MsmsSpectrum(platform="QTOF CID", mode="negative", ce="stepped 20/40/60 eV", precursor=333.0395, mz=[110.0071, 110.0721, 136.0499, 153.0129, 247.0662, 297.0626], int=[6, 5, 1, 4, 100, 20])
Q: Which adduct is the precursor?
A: [M+Cl]-
Q: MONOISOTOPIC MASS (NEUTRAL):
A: 298.0700
Q: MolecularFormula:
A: C12H12F2N4OS
Q: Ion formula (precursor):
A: C12H12ClF2N4OS-
Q: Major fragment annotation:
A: 297.0626 C12H11F2N4OS-; 247.0662 C11H11N4OS-; 153.0129 C6H5N2OS-; 110.0721 C5H8N3-; 110.0071 C5H4NS-
Q: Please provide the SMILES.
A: O=C(NCCc1ncc[nH]1)c1cccnc1SC(F)F
